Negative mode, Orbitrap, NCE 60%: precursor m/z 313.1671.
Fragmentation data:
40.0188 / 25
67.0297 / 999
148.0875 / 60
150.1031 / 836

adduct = [M-H]-
formula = C17H22N4O2
fragments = 150.1031 C8H12N3-, 148.0875 C8H10N3-, 67.0297 C3H3N2-
groups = methoxy; urea; benzene ring; piperidine; pyrazole
smiles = COCc1cccc(NC(=O)N2CCCCC2c2ccn[nH]2)c1
